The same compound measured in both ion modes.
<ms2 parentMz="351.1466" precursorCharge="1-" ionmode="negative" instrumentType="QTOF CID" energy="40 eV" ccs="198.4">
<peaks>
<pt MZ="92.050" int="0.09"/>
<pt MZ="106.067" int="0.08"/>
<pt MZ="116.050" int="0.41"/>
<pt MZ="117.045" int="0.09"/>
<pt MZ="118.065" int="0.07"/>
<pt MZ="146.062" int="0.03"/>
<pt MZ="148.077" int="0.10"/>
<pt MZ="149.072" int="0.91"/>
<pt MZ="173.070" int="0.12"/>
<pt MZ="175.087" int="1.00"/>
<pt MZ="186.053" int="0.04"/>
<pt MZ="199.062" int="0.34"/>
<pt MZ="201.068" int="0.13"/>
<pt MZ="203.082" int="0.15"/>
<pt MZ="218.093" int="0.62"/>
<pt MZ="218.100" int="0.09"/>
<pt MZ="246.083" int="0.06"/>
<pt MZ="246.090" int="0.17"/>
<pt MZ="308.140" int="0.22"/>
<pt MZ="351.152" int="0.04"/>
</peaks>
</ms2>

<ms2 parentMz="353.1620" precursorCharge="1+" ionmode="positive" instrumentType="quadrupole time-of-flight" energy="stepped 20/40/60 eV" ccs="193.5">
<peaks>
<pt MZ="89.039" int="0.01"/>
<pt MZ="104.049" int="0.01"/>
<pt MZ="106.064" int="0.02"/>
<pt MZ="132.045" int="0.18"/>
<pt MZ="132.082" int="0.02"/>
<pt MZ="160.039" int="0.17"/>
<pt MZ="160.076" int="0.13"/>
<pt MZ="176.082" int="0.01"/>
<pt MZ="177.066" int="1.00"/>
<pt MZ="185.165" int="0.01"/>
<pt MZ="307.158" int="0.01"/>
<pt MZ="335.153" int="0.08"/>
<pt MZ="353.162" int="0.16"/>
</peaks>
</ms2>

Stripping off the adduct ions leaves 352.1539 from 351.1466 as [M-H]-, 352.1547 from 353.1620 as [M+H]+.
Question: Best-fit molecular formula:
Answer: C19H20N4O3
Question: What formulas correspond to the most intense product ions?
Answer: from the [M+H]+ precursor, 335.153 C19H19N4O2+, 177.066 C9H9N2O2+, 160.076 C10H10NO+, 160.039 C9H6NO2+, 132.045 C8H6NO+
Question: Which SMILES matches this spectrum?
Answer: NC(=O)NCc1ccc(C(=O)NC2CCN(c3ccccc3)C2=O)cc1
Question: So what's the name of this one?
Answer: 4-[(carbamoylamino)methyl]-N-(2-oxo-1-phenylpyrrolidin-3-yl)benzamide
